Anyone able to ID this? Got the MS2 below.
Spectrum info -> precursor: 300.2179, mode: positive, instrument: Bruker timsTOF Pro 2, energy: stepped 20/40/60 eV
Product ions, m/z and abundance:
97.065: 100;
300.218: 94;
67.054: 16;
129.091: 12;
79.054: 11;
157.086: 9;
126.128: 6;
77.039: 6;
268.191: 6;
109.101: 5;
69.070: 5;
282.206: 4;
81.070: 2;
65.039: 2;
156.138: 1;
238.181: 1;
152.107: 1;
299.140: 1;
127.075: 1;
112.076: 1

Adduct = [M+H]+
Fragments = 157.086 C8H13O3+; 129.091 C7H13O2+; 97.065 C6H9O+; 79.054 C6H7+; 67.054 C5H7+
Formula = C16H29NO4
Smiles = COCC1(C(=O)NCC2CCCC(CO)C2)CCOCC1
